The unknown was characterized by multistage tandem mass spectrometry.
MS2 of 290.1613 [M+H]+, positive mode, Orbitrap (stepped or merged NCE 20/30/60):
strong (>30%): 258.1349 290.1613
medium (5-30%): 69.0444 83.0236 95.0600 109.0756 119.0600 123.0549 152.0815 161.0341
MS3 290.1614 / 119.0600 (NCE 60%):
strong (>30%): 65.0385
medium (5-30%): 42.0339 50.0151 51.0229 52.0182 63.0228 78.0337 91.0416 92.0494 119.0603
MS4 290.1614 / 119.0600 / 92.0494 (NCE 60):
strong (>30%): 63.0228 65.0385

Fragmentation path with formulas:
C14H20N5O2+, minus C7H13N3O2 gives C7H7N2+, minus CHN gives C6H6N+
FORMULA	C14H19N5O2
SMILES	COc1cc(C)nc(N2CC(OC)(c3ccnn3C)C2)n1
